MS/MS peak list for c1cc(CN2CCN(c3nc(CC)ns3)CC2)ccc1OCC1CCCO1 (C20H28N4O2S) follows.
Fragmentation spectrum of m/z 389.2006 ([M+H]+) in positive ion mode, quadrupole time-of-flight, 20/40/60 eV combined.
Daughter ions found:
# Strong, 30-100%
191.107 [C12H15O2+]	107.050 [C7H7O+]	85.066 [C5H9O+]
# Medium, 5-30%
389.201 [C20H29N4O2S+]
# Weak, 0-5%
67.055 [C5H7+]
